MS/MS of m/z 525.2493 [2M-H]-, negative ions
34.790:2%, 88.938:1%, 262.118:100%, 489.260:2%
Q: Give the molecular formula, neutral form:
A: C13H17N3O3
Q: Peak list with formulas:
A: 262.118 C13H16N3O3-
Q: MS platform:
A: Bruker timsTOF Pro 2
Q: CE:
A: 20/40/60 eV combined
Q: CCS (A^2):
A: 236.2
